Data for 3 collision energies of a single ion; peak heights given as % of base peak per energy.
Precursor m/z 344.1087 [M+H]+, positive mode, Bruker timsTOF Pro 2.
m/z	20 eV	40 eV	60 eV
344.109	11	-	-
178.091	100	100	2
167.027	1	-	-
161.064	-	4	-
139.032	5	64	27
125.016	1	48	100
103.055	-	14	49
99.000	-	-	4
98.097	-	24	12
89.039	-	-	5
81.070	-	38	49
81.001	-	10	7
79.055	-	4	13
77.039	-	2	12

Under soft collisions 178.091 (C7H16NO2S+) leads; under hard collisions 125.016 (C7H6Cl+) leads.
1. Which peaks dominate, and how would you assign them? 178.091 C7H16NO2S+, 139.032 C8H8Cl+, 125.016 C7H6Cl+, 103.055 C8H7+, 98.097 C6H12N+, 81.070 C6H9+, 81.001 CH5O2S+, 79.055 C6H7+
2. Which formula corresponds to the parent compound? C16H22ClNO3S
3. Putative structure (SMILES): C(CC(=O)NC1CCCCC1S(C)(=O)=O)c1ccc(Cl)cc1
4. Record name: 3-(4-chlorophenyl)-N-[(1R,2R)-2-methanesulfonylcyclohexyl]propanamide
